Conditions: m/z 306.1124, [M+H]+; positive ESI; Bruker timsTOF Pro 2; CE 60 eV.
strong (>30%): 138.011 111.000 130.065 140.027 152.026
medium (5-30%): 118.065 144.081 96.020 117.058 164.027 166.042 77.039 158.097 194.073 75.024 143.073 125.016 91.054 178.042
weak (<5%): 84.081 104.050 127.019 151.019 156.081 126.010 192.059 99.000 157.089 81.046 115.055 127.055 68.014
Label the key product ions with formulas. 152.026 C8H7ClN+, 144.081 C10H10N+, 140.027 C7H7ClN+, 138.011 C7H5ClN+, 130.065 C9H8N+, 118.065 C8H8N+, 111.000 C6H4Cl+, 96.020 C3H2N3O+. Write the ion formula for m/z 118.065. C8H8N+. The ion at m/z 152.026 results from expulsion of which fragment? C6H10N4O. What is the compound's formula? C14H16ClN5O. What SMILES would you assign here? O=C(NC1CCCN(c2ccccc2Cl)C1)c1c[nH]nn1.
